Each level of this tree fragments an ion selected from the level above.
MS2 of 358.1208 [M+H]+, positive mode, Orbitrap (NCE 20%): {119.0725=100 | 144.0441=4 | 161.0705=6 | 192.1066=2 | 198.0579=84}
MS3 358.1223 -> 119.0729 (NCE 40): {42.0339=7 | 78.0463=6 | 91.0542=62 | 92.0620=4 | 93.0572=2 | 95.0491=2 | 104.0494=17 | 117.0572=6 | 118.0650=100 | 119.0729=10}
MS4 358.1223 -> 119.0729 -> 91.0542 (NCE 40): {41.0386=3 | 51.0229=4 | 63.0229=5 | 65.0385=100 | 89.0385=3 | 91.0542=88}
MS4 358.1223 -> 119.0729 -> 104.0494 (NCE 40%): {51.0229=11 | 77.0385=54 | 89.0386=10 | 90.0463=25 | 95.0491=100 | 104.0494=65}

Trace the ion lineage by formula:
C18H20N3O3S+ -(C10H11N2O3S)-> C8H9N+ -(CH2N)-> C7H7+
C18H20N3O3S+ -(C10H11N2O3S)-> C8H9N+ -(CH3)-> C7H6N+
Formula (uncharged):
C18H19N3O3S
SMILES:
CC(NC(=O)c1cccc(CC#N)c1)c1ccccc1NS(C)(=O)=O
